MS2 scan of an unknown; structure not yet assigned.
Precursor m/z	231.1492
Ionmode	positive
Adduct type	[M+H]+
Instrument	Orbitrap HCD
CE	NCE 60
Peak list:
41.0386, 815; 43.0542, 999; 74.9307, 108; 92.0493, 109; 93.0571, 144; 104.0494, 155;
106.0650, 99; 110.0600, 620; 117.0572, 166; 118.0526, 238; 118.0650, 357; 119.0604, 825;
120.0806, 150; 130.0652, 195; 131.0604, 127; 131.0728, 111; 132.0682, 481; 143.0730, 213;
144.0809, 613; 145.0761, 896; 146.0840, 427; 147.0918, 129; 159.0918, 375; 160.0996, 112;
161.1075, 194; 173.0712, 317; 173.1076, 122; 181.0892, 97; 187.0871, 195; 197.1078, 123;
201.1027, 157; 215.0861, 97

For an [M+H]+ ion, the uncharged species has mass 231.1492 - 1.0073 = 230.1419 Da.
For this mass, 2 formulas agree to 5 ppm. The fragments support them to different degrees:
C14H18N2O 0.0 ppm, 96%
C11H19FN2O2 -4.9 ppm, 28%
The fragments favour C14H18N2O (0.0 ppm; RDBE 7).
Assigned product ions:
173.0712 C10H9N2O+, loss of C4H10
159.0918 C10H11N2+, loss of C4H8O
146.0840 C9H10N2+, loss of C5H9O
145.0761 C9H9N2+, loss of C5H10O
144.0809 C10H10N+, loss of C4H9NO
119.0604 C7H7N2+, loss of C7H12O
118.0526 C7H6N2+, loss of C7H13O
43.0542 C3H7+, loss of C11H12N2O
41.0386 C3H5+, loss of C11H14N2O
Rough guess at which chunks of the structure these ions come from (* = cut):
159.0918 *c1c(C(C)C)nn2ccccc12
119.0604 *c1nn2ccccc2c1*
118.0526 *c1nn2ccccc2c1*
This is ibudilast (C14H18N2O): CC(C)C(=O)c1c(C(C)C)nn2ccccc12
